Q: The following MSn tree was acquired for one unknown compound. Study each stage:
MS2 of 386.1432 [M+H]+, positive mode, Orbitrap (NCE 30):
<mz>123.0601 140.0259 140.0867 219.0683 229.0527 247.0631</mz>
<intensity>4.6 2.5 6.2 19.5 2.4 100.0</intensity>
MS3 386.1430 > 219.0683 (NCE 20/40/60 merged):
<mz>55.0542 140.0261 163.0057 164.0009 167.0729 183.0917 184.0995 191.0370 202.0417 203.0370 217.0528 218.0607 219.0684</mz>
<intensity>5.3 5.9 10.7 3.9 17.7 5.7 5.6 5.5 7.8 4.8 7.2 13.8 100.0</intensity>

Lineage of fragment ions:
C21H22ClFN3O+ -(C9H10FNO)-> C12H12ClN2+
1. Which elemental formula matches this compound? C21H21ClFN3O
2. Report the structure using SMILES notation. N#Cc1cc(Cl)ccc1N1CCC(C(=O)NCCc2ccccc2F)CC1
